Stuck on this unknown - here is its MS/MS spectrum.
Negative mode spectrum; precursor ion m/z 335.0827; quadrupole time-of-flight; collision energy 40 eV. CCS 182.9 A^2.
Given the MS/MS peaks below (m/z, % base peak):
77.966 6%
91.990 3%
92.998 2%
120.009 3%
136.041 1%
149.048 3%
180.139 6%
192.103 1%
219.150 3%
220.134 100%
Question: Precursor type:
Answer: [M-H]-
Question: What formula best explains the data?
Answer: C13H21ClN2O4S
Question: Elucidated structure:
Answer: CCC(CC)CN(CC)C(=O)c1cc(S(N)(=O)=O)c(Cl)o1
